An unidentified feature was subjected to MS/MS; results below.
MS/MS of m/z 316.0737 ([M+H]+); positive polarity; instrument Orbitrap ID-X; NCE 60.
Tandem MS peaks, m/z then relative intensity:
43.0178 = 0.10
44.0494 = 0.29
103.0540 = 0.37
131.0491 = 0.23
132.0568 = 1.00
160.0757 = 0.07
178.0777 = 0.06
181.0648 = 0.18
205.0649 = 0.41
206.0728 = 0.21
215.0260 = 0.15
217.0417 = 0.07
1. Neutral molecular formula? C17H14ClNO3
2. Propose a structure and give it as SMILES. CN1CC(O)=C(c2ccccc2Oc2ccc(Cl)cc2)C1=O
